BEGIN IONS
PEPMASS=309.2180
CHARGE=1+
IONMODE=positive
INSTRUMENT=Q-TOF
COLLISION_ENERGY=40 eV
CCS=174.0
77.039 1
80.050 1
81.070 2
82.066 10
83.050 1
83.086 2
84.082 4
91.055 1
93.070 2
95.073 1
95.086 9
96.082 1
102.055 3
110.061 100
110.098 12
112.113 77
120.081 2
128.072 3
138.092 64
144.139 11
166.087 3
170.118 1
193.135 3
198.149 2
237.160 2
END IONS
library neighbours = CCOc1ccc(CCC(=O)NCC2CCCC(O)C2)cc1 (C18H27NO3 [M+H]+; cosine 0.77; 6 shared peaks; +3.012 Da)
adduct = [M+H]+
neutral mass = 308.2100
formula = C17H28N2O3
fragments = 144.139 C8H18NO+, 138.092 C8H12NO+, 112.113 C7H14N+, 110.098 C7H12N+, 110.061 C6H8NO+
rdbe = 5
name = 2-(3,5-diethyl-1,2-oxazol-4-yl)-1-[3-(methoxymethyl)azepan-1-yl]ethan-1-one
smiles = C(C)c1onc(CC)c1CC(=O)N1CCCCC(COC)C1
